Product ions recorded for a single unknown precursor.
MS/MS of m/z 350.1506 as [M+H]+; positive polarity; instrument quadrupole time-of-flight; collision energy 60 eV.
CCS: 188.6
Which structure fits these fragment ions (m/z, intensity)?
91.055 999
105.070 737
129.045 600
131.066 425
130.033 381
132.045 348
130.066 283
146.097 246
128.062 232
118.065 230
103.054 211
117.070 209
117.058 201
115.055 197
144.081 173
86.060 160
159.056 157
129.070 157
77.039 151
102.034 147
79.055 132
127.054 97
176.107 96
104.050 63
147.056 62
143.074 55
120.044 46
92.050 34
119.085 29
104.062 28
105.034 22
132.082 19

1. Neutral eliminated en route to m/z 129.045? C12H15NO3
2. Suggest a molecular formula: C20H19N3O3
3. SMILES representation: O=C(Cn1cnc2ccccc2c1=O)N1CCOC(c2ccccc2)C1
